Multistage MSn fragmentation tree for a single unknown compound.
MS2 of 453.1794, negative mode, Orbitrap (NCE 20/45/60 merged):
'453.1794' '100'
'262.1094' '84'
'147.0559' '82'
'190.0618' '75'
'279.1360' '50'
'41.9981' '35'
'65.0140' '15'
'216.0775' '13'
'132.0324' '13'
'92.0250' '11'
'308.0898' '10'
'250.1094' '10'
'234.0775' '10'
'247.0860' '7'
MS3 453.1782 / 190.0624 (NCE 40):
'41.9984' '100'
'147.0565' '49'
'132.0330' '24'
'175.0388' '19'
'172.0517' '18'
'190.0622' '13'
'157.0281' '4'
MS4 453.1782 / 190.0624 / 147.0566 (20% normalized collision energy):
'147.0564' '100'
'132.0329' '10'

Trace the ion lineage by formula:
C24H21N8O2-, minus C15H13N5 gives C9H8N3O2-, minus CHNO gives C8H7N2O-
Q: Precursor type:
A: [M-H]-
Q: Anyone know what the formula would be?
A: C24H22N8O2
Q: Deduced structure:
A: Cn1c(=O)[nH]c2ccc(C(=O)NCCC3CN(c4ncnc5[nH]ncc45)c4ccccc43)cc21
